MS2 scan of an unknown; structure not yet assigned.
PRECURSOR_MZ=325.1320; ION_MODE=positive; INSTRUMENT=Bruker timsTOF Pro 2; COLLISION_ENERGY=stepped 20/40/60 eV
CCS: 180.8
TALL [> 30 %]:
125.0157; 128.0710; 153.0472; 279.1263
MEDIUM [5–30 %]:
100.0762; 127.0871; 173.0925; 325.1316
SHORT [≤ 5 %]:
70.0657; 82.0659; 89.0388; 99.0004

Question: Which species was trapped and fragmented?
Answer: [M+H]+
Question: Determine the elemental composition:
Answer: C16H21ClN2O3
Question: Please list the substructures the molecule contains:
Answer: carboxylic acid; amide; tertiary amine; benzene ring; pyrrolidine; aryl chloride
Question: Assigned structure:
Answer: CCC(NC(=O)CN1CCCC1C(=O)O)c1ccc(Cl)cc1
